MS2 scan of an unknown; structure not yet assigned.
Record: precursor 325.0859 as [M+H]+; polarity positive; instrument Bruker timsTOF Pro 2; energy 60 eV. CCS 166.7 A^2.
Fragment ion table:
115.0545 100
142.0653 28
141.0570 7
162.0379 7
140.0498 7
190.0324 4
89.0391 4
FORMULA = C14H16N2O5S
SMILES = Cc1cnc2c(S(=O)(=O)NCC(C)(O)C(=O)O)cccc2c1
